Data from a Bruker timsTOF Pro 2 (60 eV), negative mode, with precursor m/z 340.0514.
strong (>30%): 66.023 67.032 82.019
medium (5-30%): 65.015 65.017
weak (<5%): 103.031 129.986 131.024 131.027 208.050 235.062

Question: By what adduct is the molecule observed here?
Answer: [M-H]-
Question: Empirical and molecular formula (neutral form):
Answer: C15H11N5O3S
Question: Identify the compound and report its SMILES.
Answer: c12cc(NS(=O)(=O)c3c[nH]cn3)ccc1nc(-c1ccccn1)o2
